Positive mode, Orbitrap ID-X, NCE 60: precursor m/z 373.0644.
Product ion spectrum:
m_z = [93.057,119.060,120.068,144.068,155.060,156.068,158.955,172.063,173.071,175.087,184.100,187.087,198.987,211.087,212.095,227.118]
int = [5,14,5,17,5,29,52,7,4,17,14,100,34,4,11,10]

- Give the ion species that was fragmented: [M+H]+
- What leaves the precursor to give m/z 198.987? C10H10N2O
- Formula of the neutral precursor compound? C17H17BrN4O
- Determine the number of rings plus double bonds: 11
- Substructure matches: methoxy; aniline nitrogen; benzene ring; pyridine; pyrazole; aryl bromide
- Give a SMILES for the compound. COc1ccc2nccc(N3CC(Cn4cc(Br)cn4)C3)c2c1
